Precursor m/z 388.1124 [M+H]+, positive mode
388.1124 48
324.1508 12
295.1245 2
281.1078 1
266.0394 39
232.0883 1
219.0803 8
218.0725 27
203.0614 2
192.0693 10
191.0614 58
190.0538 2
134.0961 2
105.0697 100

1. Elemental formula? C19H18FN3O3S
2. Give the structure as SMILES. c1(F)ccc2nc3c(c(=O)n2c1)CN(S(=O)(=O)Cc1cccc(C)c1)CC3
3. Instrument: Orbitrap ID-X
4. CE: NCE 30
